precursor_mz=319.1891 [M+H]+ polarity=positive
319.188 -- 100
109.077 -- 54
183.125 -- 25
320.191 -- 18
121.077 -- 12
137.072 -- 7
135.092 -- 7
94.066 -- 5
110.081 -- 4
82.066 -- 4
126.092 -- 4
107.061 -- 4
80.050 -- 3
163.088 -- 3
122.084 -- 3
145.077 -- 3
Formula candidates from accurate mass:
C13H27N4O3P (-0.8 ppm), C15H22N6O2 (+4.4 ppm), C10H20F2N10 (-7.0 ppm), C12H23F5N4 (-7.7 ppm), C10H22F4N6O (+8.5 ppm); 22 CHNOPSFCl formulas within 10 ppm
State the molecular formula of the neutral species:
C15H22N6O2
Detected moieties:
amide, methoxy, pyrrolidine, pyrazole
Proposed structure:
C(C(=O)N1CC(OC)C(c2cn(C)nn2)C1)n1nc(C)cc1C
MS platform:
Bruker timsTOF Pro 2
Energy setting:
stepped 20/40/60 eV
